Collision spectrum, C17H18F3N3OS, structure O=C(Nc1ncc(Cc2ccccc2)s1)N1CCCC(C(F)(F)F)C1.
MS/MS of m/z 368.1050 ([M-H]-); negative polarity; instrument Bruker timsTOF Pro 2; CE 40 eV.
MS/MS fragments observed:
BIG PEAKS [above 30% of base peak]: m/z 97.9935 [C3H2N2S-] / 189.0493 [C10H9N2S-] / 200.0640 / 220.0700 / 348.0980 [C17H16F2N3OS-]
MID-SIZE PEAKS [5-30%]: m/z 155.0615 / 162.0380 / 188.0414 [C10H8N2S-] / 285.0865 / 368.1044 [C17H17F3N3OS-]
SMALL PEAKS [below 5%]: m/z 174.0670 / 265.0804
Ion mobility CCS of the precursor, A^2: 190.2
